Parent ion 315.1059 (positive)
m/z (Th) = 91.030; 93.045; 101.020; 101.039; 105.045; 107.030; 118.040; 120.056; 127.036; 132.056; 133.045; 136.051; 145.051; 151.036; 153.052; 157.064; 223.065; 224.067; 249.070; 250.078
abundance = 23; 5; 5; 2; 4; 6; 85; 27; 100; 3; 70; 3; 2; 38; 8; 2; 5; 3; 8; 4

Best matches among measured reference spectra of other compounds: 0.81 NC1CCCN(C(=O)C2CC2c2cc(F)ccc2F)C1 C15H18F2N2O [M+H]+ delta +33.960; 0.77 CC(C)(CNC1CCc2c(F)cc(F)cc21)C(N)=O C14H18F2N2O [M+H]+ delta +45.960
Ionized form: [M+H]+
Neutral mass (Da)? 314.0979
Neutral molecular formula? C16H12F2N4O
Formula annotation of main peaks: 153.052 C9H7F2+; 151.036 C9H5F2+; 133.045 C9H6F+; 127.036 C7H5F2+; 120.056 C6H6N3+; 118.040 C6H4N3+; 107.030 C7H4F+
Structure, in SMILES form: O=C(NC1CC1c1ccc(F)cc1F)c1nccn2ccnc12
Can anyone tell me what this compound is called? N-[2-(2,4-difluorophenyl)cyclopropyl]imidazo[1,2-a]pyrazine-8-carboxamide
Instrument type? Bruker timsTOF Pro 2
Energy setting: 60 eV
CCS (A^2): 174.7
